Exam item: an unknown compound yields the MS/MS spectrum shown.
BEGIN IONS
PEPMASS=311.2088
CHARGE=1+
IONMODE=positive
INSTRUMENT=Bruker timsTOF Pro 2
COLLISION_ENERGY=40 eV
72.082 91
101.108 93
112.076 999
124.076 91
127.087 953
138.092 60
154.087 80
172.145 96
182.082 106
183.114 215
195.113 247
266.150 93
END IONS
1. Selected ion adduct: [M+H]+
2. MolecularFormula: C15H26N4O3
3. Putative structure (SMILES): CC1C(=O)N(CCN(C)C)CN1C(=O)C1(C)CCC(=O)NC1
